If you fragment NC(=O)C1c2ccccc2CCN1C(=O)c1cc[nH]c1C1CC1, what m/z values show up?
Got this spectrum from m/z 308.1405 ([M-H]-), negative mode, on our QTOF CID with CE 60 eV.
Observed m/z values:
strong (>30%): 106.066 [C7H8N-] 115.055 [C9H7-] 132.045 [C8H6NO-]
medium (5-30%): 91.029 [C5H3N2-] 104.051 [C7H6N-] 105.035 [C7H5O-] 119.024 [C6H3N2O-] 128.049 [C9H6N-] 130.065 [C9H8N-] 131.035 [C8H5NO-] 131.061 [C8H7N2-] 133.055 [C8H7NO-] 140.052 [C10H6N-] 192.080 204.068 [C14H8N2-] 205.076 [C14H9N2-] 249.066 [C15H9N2O2-] 259.090 [C17H11N2O-] 274.074 275.085
Ion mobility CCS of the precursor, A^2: 176.3
